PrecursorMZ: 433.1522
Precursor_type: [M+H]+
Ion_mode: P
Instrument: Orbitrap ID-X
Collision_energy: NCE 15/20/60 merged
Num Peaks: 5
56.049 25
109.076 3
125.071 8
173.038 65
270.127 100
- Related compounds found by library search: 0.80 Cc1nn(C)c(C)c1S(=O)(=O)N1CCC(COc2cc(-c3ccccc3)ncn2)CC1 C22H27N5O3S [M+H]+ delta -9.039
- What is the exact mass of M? 432.1443
- So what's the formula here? C18H23F3N4O3S
- Annotate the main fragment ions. 270.127 C12H20N3O2S+, 173.038 C6H9N2O2S+, 109.076 C6H9N2+, 56.049 C3H6N+
- Moieties: sulfonamide, pyridine, piperidine, pyrazole, trifluoromethyl
- Suggested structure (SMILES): Cc1nn(C)c(C)c1S(=O)(=O)N1CCC(COc2cccc(C(F)(F)F)n2)CC1
